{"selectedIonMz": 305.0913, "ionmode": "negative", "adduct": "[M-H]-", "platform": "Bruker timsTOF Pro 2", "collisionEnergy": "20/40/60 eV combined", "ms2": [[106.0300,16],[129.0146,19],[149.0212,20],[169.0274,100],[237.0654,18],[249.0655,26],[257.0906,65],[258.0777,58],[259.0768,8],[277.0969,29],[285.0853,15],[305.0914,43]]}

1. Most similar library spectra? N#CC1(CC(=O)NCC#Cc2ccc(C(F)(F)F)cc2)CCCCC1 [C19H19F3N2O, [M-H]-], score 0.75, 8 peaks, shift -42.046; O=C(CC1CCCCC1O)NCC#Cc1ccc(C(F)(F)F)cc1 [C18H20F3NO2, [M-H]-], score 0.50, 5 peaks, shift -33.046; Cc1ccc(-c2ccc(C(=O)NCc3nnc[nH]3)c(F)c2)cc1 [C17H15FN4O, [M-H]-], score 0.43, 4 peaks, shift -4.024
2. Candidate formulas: C16H13F3N2O (+1.9 ppm), C8H17F3N4O3S (+4.0 ppm), C9H19FO10 (+7.7 ppm); 53 CHNOPSFCl formulas within 10 ppm
3. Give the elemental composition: C16H13F3N2O
4. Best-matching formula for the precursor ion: C16H12F3N2O-
5. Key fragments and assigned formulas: 277.0969 C15H12F3N2-; 249.0655 C13H8F3N2-; 169.0274 C9H4F3-
6. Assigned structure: N#CC1(CC(=O)NCC#Cc2ccc(C(F)(F)F)cc2)CC1
7. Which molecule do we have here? 2-(1-cyanocyclopropyl)-N-{3-[4-(trifluoromethyl)phenyl]prop-2-yn-1-yl}acetamide
